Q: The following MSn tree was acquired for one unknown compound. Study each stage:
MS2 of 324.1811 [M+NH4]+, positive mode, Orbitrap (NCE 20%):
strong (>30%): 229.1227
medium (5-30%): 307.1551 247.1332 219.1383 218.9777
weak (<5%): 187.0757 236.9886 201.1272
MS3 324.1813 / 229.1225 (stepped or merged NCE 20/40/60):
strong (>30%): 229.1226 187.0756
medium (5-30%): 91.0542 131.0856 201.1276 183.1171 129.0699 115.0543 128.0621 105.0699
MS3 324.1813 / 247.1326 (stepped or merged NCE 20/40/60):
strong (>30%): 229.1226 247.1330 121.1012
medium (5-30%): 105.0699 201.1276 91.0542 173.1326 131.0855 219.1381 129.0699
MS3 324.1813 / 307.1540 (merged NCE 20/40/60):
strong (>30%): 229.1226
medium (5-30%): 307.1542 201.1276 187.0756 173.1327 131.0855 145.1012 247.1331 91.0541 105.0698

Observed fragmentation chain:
C17H26NO5+, minus C2H9NO3 gives C15H17O2+
C17H26NO5+, minus C2H7NO2 gives C15H19O3+
C17H26NO5+, minus H3N gives C17H23O5+
{"formula": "C17H22O5", "np_class": "Terpenoids; Sesquiterpenoids", "smiles": "C=C1CCC(OC(C)=O)C2(C)CC3(O)OC(=O)C(C)=C3CC12", "name": "(9a-hydroxy-3,8a-dimethyl-5-methylidene-2-oxo-4,4a,6,7,8,9-hexahydrobenzo[f][1]benzofuran-8-yl) acetate"}
